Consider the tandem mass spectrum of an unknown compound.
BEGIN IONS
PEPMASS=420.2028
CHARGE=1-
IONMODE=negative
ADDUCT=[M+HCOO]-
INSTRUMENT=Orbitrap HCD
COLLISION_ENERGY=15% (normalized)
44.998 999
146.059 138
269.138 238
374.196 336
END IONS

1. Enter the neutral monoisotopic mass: 375.2059
2. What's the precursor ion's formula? C23H26N5O3-
3. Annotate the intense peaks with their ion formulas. 374.196 C22H24N5O-, 269.138 C15H17N4O-
4. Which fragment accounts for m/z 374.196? C22H24N5O-
5. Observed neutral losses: CH2O2 (formic acid from the adduct) to 374.196
6. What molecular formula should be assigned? C22H25N5O
7. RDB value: 13
8. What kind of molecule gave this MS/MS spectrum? Organic acids and derivatives > Carboxylic acids and derivatives > Amino acids, peptides, and analogues
9. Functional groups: amide; benzene ring; pyridine; pyrimidine
10. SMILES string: Cc1cc(C)nc(NC(Cc2ccccc2)C(=O)NCCc2ccncc2)n1
